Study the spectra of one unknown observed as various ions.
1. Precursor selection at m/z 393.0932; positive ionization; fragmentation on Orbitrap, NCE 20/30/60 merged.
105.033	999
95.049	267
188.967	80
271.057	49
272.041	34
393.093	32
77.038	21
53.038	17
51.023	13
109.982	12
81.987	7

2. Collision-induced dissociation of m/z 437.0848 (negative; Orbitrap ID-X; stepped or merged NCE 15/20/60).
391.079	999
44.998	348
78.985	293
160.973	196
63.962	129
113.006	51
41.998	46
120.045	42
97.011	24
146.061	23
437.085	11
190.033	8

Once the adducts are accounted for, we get 392.0859 from 393.0932 as [M+H]+, 392.0866 from 437.0848 as [M+HCOO]-.
{"formula": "C18H20N2O4S2", "fragments": "from the [M+HCOO]- precursor, 391.079 C18H19N2O4S2-, 160.973 C5H5O2S2-, 113.006 C5H5OS-, 78.985 CH3O2S-, 63.962 O2S-", "smiles": "CS(=O)(=O)c1csc(C(=O)N2CCC(NC(=O)c3ccccc3)CC2)c1"}
